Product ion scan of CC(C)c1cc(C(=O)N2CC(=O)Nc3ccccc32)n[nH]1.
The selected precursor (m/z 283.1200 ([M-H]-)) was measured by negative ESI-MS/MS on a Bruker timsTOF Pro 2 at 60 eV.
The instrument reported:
strong (>30%): 117.0465 145.0407
medium (5-30%): 132.0337 133.0415 109.0769 179.0486 93.0457 221.0821
weak (<5%): 249.0755 168.0554 94.0537 142.0428 147.0554
CCS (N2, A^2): 169.6
